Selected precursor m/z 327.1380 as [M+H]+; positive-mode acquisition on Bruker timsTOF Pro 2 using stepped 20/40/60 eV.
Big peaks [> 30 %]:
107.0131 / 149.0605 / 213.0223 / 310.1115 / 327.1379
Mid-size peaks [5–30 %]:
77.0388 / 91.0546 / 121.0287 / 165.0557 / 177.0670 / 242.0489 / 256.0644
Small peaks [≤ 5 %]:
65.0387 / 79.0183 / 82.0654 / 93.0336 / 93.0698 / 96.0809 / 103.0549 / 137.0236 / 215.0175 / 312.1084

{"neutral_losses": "H3N (ammonia) to 310.1115", "formula": "C15H22N2O4S", "groups": "primary amine; sulfonamide; benzene ring; piperidine", "smiles": "CC1CC(N)CCN1S(=O)(=O)c1ccc2c(c1)OCCCO2"}
